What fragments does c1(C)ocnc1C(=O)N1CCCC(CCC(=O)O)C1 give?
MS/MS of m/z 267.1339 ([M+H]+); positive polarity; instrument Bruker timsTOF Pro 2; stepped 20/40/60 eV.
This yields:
STRONG (>30%): 110.024
MEDIUM (5-30%): 68.013, 205.098, 249.124, 267.135
WEAK (<5%): 96.081, 140.108
